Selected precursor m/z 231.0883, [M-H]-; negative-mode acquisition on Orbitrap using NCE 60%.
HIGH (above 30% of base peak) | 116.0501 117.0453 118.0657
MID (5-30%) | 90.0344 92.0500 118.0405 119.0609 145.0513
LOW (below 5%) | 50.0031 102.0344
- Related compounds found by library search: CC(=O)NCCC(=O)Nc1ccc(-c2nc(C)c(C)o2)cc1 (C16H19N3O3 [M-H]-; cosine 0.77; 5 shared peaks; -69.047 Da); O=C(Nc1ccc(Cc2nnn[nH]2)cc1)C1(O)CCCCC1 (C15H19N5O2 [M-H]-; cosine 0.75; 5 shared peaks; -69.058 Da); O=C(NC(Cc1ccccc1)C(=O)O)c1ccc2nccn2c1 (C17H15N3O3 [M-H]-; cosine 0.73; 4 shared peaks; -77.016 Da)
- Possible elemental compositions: C8H16ClF3N2 (+0.7 ppm), C6H13ClN8 (+1.8 ppm), C11H12N4O2 (-1.9 ppm); 6 CHNOPSFCl formulas within 5 ppm
- So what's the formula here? C11H12N4O2
- Determine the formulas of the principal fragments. 145.0513 C7H5N4-; 118.0405 C6H4N3-
- Structural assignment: CC(C)(C(=O)O)n1cc(-c2ccccn2)nn1
